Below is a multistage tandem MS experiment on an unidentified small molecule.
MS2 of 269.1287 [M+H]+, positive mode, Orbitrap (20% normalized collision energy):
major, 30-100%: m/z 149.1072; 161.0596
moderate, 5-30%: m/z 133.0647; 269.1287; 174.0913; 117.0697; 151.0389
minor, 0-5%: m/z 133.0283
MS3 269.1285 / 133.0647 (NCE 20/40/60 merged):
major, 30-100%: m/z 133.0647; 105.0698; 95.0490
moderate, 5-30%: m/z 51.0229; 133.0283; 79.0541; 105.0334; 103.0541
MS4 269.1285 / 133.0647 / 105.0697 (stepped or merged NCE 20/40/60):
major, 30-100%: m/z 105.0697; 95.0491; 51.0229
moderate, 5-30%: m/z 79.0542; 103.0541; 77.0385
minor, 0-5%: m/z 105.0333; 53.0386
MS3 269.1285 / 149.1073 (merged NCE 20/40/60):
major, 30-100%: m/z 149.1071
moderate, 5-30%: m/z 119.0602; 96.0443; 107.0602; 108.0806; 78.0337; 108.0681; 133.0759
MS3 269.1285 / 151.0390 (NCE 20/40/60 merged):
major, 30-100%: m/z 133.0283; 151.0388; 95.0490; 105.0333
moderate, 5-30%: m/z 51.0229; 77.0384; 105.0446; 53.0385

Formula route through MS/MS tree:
C16H17N2O2+, minus C7H8N2O gives C9H9O+, minus CO gives C8H9+
Question: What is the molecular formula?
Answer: C16H16N2O2
Question: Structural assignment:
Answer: CN(C(=O)c1ccccc1OC1CC1)c1ccccn1
